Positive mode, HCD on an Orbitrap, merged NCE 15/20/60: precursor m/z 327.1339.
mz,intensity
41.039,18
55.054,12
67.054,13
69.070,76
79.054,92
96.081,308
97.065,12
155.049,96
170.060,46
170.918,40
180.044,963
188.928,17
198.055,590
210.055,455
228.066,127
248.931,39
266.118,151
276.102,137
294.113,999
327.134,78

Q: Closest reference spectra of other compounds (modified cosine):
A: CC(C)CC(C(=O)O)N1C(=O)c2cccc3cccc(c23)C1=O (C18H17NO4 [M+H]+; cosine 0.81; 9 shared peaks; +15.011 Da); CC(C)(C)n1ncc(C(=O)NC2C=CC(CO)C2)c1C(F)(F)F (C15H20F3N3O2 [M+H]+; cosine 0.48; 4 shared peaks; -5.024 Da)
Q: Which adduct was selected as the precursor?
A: [M+H]+
Q: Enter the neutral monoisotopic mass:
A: 326.1267
Q: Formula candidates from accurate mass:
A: C18H18N2O4 (-0.1 ppm), C14H22F3O3P (+2.3 ppm), C19H19FN2S (+4.1 ppm); 26 CHNOPSFCl formulas within 5 ppm
Q: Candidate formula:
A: C18H18N2O4
Q: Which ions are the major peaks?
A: 294.113 C18H16NO3+; 276.102 C18H14NO2+; 266.118 C17H16NO2+; 210.055 C13H8NO2+; 198.055 C12H8NO2+; 180.044 C12H6NO+; 155.049 C11H7O+; 96.081 C6H10N+
Q: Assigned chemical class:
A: Isoquinolines and derivatives / Isoquinolones and derivatives
Q: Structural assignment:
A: O=C(CCCCCN1C(=O)c2cccc3cccc(c23)C1=O)NO
Q: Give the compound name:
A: scriptaid
